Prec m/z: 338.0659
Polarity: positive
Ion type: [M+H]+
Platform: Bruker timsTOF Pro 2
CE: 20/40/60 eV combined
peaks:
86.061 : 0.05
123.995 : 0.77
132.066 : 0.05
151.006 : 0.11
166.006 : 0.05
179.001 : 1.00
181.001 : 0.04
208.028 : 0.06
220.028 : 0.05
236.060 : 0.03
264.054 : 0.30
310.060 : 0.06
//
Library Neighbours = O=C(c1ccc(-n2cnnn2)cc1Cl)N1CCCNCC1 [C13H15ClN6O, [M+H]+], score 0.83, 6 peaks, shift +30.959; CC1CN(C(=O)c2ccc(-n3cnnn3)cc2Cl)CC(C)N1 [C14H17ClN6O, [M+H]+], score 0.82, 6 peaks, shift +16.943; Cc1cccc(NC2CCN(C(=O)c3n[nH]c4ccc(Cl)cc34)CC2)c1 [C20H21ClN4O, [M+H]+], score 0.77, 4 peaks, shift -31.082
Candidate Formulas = C13H12ClN5O4 (+2.5 ppm), C8H12ClF4N5O3 (+6.4 ppm), C14H10F3N5S (-6.8 ppm), C11H16NO9P (+7.0 ppm), C14H15N3O3S2 (+9.3 ppm); 95 CHNOPSFCl formulas within 10 ppm
Formula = C13H12ClN5O4
Fragments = 166.006 C8H5ClNO+, 132.066 C5H10NO3+, 123.995 C6H3ClN+, 86.061 C4H8NO+
Smiles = O=C(O)C1CN(C(=O)c2cc(Cl)ccc2-n2cnnn2)CCO1
